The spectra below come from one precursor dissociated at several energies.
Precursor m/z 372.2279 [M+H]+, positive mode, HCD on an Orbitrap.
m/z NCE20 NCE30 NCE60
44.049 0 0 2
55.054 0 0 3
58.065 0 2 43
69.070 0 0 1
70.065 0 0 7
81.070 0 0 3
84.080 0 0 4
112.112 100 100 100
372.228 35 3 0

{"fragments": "112.112 C7H14N+, 58.065 C3H8N+", "formula": "C21H29N3O3", "smiles": "COc1cccc2cc(C(=O)N3CCN(CC4CCCCN4C)CC3)oc12"}
